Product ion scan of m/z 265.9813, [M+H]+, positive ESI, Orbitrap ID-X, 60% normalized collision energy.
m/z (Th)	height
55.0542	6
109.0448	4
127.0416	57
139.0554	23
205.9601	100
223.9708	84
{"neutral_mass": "264.9738", "fragments": "223.9708 C9H7BrNO+, 205.9601 C9H5BrN+, 127.0416 C9H5N+", "formula": "C11H8BrNO2", "rdbe": "8", "smiles": "c1cc(C(=O)OC)nc2cccc(Br)c12"}
